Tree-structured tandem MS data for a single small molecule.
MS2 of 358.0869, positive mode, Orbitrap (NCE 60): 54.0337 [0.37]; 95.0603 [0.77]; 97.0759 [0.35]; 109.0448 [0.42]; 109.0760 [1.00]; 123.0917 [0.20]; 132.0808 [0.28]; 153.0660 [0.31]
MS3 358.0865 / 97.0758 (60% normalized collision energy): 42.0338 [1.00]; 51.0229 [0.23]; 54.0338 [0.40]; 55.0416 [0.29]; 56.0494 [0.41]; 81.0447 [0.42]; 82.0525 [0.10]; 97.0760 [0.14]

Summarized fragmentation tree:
C14H17FN3O5S+, minus C9H8FNO5S gives C5H9N2+
ADDUCT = [M+H]+
FORMULA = C14H16FN3O5S
SMILES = Cc1cnn(C)c1S(=O)(=O)NCC(Oc1ccc(F)cc1)C(=O)O
